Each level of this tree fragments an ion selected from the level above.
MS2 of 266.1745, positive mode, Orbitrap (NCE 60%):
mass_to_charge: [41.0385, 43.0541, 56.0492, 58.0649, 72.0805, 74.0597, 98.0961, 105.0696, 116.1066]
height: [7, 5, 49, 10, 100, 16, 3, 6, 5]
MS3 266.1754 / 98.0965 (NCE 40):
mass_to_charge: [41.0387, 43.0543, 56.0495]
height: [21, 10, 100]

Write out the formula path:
C15H24NO3+, minus C9H12O3 gives C6H12N+
ADDUCT	[M+H]+
FORMULA	C15H23NO3
SMILES	C=CCOc1ccccc1OCC(O)CNC(C)C
NAME	oxprenolol
